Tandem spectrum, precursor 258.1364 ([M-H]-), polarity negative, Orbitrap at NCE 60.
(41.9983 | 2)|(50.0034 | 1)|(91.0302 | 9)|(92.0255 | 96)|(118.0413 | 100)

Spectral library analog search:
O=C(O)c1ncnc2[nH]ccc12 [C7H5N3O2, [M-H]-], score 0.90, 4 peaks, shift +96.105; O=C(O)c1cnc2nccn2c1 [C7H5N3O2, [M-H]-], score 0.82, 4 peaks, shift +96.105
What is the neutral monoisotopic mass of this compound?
259.1433
Elemental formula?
C13H17N5O
What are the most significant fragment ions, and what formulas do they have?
118.0413 C6H4N3-
What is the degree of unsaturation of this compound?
8
Connectivity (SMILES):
CC1NCCCC1NC(=O)c1cnc2nccn2c1
